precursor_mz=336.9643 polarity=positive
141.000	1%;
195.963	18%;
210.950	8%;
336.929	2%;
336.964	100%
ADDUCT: [M+H]+
FORMULA: C13H9BrN2O2S
FRAGMENTS: 195.963 C7H5BrN2+
GROUPS: benzene ring, pyridine, aryl bromide
SMILES: O=S(=O)(c1ccccc1)n1ccc2cc(Br)cnc21
INSTRUMENT: Orbitrap ID-X
COLLISION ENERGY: NCE 20%
